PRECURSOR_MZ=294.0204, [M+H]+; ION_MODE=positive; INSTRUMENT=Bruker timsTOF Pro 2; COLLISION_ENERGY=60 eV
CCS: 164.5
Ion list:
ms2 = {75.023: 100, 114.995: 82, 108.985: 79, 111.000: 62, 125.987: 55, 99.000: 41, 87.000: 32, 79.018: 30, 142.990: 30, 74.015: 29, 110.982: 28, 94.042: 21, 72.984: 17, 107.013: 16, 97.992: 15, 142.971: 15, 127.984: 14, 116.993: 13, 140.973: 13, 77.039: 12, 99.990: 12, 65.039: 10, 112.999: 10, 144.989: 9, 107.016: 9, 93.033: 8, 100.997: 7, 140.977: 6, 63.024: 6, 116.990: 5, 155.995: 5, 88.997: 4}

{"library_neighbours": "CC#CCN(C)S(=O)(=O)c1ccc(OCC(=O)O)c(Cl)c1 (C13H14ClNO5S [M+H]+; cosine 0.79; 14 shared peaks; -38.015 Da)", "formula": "C10H12ClNO5S", "precursor_ion": "C10H13ClNO5S+", "fragments": "111.000 C6H4Cl+; 108.985 C6H2Cl+; 99.000 C5H4Cl+; 93.033 C6H5O+; 77.039 C6H5+; 75.023 C6H3+; 74.015 C6H2+", "smiles": "CCNS(=O)(=O)c1ccc(OCC(=O)O)c(Cl)c1"}
